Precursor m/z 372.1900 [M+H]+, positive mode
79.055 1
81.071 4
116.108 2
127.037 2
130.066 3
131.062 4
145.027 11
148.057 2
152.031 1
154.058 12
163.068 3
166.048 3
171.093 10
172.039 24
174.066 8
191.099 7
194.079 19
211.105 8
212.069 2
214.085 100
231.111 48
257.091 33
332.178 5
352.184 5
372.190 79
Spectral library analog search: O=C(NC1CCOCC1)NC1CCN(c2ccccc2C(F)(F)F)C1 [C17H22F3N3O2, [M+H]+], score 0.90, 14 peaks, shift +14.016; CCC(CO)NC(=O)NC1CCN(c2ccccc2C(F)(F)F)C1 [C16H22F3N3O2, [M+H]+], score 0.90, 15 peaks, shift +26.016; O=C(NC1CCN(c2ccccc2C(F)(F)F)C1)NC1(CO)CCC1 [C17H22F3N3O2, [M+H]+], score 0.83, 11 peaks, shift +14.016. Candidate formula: C18H24F3N3O2. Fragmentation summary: 352.184 C18H24F2N3O2+; 332.178 C18H23FN3O2+; 257.091 C12H12F3N2O+; 231.111 C11H14F3N2+; 81.071 C6H9+. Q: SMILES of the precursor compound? N1(c2ccccc2C(F)(F)F)CCC(NC(=O)NC2CCC(O)CC2)C1. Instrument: Bruker timsTOF Pro 2. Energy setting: 20/40/60 eV combined. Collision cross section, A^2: 186.2.
